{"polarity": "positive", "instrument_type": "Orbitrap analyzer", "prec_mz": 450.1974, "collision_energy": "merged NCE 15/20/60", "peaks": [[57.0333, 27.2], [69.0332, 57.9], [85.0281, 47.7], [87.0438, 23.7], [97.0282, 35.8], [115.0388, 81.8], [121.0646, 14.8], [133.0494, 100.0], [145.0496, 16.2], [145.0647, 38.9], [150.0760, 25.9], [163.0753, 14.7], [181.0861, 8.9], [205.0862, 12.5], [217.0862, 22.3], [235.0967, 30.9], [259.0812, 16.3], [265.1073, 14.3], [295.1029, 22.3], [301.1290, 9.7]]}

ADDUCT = [M+NH4]+
CANDIDATE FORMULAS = C19H28O11 (+1.0 ppm), C15H31Cl2FN6OS (-1.2 ppm), C19H30FN2O4PS (-2.8 ppm), C28H26ClFO (-4.7 ppm); 101 CHNOPSFCl formulas within 5 ppm
FORMULA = C19H28O11
CLASS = Organic oxygen compounds > Organooxygen compounds > Carbohydrates and carbohydrate conjugates
NP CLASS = Shikimates and Phenylpropanoids; Phenylethanoids (C6-C2)
SMILES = C(O)C1(O)COC(OC2C(OCCc3ccc(O)cc3)OC(CO)C(O)C2O)C1O
NAME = Darendoside A
MAIN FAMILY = Lamiaceae
